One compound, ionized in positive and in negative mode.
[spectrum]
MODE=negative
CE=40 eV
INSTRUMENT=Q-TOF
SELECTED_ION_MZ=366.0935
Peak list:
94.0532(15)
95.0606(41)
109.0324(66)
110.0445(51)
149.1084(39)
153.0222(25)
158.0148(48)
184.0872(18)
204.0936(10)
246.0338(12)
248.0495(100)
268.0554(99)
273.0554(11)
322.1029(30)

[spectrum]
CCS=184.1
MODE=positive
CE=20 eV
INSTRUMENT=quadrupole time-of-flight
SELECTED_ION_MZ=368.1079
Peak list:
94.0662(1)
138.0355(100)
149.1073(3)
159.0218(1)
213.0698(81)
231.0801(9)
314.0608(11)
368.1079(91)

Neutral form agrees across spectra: 367.1008 from 366.0935 as [M-H]-; 367.1006 from 368.1079 as [M+H]+.
FORMULA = C16H18FN3O4S
FRAGMENTS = from the [M-H]- precursor, 322.1029 C15H17FN3O2S-; 248.0495 C11H10N3O2S-; 149.1084 C9H13N2-; 95.0606 C5H7N2-; 94.0532 C5H6N2-
SMILES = CCc1nc(S(=O)(=O)Nc2ccc(C(=O)O)cc2F)cn1CC1CC1
